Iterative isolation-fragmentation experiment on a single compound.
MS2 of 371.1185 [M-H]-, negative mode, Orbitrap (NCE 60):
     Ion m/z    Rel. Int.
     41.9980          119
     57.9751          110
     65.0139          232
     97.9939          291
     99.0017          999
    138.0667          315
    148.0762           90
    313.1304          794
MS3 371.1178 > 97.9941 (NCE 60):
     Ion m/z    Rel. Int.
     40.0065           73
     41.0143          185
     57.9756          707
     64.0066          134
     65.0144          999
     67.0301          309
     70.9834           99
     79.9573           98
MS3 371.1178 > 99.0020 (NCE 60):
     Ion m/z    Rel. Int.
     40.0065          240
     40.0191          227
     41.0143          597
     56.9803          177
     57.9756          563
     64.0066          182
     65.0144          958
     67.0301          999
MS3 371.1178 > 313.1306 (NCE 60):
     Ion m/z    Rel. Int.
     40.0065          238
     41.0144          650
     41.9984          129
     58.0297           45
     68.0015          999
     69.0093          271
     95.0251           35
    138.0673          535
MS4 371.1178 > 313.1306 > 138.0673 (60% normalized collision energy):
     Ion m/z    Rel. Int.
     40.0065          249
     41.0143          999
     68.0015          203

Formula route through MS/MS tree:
C18H19N4O3S- -(C15H17N2O3)-> C3H2N2S-
C18H19N4O3S- -(C15H16N2O3)-> C3H3N2S-
C18H19N4O3S- -(C2H2S)-> C16H17N4O3-
FORMULA	C18H20N4O3S
SMILES	CC(=O)NCc1ccc(C(=O)N2CCCC2C(=O)Nc2nccs2)cc1
